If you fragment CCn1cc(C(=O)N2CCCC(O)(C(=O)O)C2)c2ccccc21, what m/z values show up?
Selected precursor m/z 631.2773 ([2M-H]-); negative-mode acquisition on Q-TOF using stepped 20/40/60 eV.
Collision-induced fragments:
         m/z      rel_int
-------------------------
    315.1356          100
    269.1309           10
    241.0979            3
Collision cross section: 237.8
